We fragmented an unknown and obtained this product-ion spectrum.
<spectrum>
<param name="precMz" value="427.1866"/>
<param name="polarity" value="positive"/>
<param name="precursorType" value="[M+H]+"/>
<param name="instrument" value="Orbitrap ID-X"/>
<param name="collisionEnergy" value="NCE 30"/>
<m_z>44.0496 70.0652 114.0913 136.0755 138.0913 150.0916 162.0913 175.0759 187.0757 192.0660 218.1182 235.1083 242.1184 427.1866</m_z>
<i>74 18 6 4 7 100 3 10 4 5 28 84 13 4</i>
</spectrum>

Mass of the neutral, [M+H]+ basis: 427.1866 - 1.0073 = 426.1793 Da
80 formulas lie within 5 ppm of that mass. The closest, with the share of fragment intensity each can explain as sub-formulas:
C14H28F2N8OS2 -0.5 ppm, 100%
C23H26N2O6 +0.6 ppm, 100%
C16H26N8O4S -1.1 ppm, 100%
C20H27FN2O7 -2.1 ppm, 100%
Tied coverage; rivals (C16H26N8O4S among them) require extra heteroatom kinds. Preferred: C23H26N2O6, +0.6 ppm, RDBE 12.
The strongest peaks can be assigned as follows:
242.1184 C15H16NO2+, loss of C8H11NO4
235.1083 C12H15N2O3+, loss of C11H12O3
218.1182 C13H16NO2+, loss of C10H11NO4
175.0759 C11H11O2+, loss of C12H16N2O4
150.0916 C9H12NO+, loss of C14H15NO5
138.0913 C8H12NO+, loss of C15H15NO5
114.0913 C6H12NO+, loss of C17H15NO5
70.0652 C4H8N+, loss of C19H19NO6
44.0496 C2H6N+, loss of C21H21NO6
Rough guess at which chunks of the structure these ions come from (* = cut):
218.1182 *CN1CCC(*)(c2ccc3c(c2)OCO3)CC1
138.0913 *CN(*)c1ccc(OC)cc1
114.0913 *CN1CCC(*)(O)CC1
The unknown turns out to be Panamesine; its formula is C23H26N2O6 and its SMILES is COc1ccc(N2CC(CN3CCC(O)(c4ccc5c(c4)OCO5)CC3)OC2=O)cc1.
Record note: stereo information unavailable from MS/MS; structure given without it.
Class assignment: Organoheterocyclic compounds > Piperidines > Phenylpiperidines
